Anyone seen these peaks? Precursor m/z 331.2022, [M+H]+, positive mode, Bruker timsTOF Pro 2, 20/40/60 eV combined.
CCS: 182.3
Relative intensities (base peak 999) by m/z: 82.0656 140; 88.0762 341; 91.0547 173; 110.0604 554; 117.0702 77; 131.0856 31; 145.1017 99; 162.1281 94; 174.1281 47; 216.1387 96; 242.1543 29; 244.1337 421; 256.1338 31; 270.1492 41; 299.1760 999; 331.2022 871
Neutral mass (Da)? 330.1943. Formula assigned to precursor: C19H27N2O3+. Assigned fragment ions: 299.1760 C18H23N2O2+; 244.1337 C15H18NO2+; 110.0604 C6H8NO+. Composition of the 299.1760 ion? C18H23N2O2+. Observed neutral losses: CH4O (methanol) to 299.1760. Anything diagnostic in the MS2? 91.0547 = benzyl/tropylium. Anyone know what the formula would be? C19H26N2O3. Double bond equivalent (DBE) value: 8. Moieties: amide; lactam; methoxy; benzene ring; pyrrolidine. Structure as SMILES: COCCN1CC(C(=O)N2CCC(Cc3ccccc3)C2)CC1=O. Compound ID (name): 4-(3-benzylpyrrolidine-1-carbonyl)-1-(2-methoxyethyl)pyrrolidin-2-one.
